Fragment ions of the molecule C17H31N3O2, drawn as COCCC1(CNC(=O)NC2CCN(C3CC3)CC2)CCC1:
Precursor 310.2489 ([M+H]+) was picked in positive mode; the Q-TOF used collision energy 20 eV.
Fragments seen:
mass         abundance
95.0857      40
124.1122     44
141.1392     52
144.1388     324
167.1186     1000
310.2498     640
Ion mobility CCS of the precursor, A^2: 177.8
